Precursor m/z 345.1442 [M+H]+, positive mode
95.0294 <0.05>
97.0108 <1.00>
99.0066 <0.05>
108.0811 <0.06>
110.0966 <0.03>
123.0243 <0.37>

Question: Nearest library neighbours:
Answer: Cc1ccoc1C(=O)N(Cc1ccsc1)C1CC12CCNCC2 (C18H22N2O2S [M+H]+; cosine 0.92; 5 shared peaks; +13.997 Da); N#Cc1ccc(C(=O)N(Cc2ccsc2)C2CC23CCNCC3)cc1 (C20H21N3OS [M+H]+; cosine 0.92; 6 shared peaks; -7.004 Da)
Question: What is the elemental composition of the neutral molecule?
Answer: C19H21FN2OS
Question: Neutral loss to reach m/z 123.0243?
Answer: C12H18N2S
Question: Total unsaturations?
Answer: 10
Question: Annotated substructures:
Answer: amide, secondary amine, benzene ring, piperidine, thiophene, aryl fluoride
Question: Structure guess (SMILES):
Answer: O=C(c1ccc(F)cc1)N(Cc1ccsc1)C1CC12CCNCC2
Question: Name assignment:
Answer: N-{6-azaspiro[2.5]octan-1-yl}-4-fluoro-N-[(thiophen-3-yl)methyl]benzamide
Question: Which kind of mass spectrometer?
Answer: Bruker timsTOF Pro 2
Question: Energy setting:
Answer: 40 eV
Question: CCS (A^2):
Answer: 182.7
